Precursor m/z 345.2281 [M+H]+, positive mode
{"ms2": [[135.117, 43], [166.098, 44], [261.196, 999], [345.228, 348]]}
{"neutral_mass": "344.2212", "formula": "C19H28N4O2", "rdbe": "8", "smiles": "Cc1nc(C2CCCN2CC(=O)NC2C3CC4CC(C3)CC2C4)no1", "instrument": "Orbitrap ID-X", "collision_energy": "NCE 20"}
